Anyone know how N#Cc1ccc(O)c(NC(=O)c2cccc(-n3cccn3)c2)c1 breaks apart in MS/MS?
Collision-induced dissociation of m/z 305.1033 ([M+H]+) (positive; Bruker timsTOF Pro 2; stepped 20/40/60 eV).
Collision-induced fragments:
# INTENSE
143.0615, 171.0564
# MODERATE
89.0393, 116.0505, 142.0540
# FAINT
105.0454, 305.1042
